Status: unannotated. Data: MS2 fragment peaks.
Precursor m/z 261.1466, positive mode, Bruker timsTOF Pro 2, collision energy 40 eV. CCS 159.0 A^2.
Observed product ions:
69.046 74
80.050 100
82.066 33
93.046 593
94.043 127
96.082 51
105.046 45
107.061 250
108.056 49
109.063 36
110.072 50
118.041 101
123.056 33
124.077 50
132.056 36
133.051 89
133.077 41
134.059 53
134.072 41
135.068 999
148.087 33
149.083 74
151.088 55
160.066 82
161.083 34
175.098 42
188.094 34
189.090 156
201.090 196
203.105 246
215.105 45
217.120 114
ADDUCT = [M+H]+
FORMULA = C12H16N6O
SMILES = Nc1nc(N(CCO)C2CC2)cc(-n2cccn2)n1
